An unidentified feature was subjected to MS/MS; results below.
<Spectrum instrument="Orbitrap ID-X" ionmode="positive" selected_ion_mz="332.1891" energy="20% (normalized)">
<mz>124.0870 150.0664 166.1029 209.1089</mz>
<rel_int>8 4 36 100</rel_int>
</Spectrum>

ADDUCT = [M+H]+
PRECURSOR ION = C17H23FN5O+
FORMULA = C17H22FN5O
GROUPS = aniline nitrogen, urea, benzene ring, pyrimidine, aryl fluoride
SMILES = Cc1nccc(CNC(=O)NC(C)c2cc(F)ccc2N(C)C)n1
NAME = 1-{1-[2-(dimethylamino)-5-fluorophenyl]ethyl}-3-[(2-methylpyrimidin-4-yl)methyl]urea
